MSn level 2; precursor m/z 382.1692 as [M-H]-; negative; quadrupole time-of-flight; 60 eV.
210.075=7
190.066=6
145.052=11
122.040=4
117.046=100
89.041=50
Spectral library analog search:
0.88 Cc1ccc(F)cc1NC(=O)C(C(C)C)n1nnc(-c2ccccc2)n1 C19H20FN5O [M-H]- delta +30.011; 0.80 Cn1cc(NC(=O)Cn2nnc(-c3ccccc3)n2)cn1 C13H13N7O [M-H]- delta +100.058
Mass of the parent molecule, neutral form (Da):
383.1758
Possible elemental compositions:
C20H22FN5O2 (+1.9 ppm), C11H25F4N5O5 (-7.1 ppm), C13H27FN5O5P (+8.1 ppm), C12H23F2N7O5 (+9.4 ppm); 64 CHNOPSFCl formulas within 10 ppm
What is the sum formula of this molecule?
C20H22FN5O2
What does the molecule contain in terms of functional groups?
amide, methoxy, benzene ring, aryl fluoride
Please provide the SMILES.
COCc1cc(F)ccc1NC(=O)C(C(C)C)n1nnc(-c2ccccc2)n1
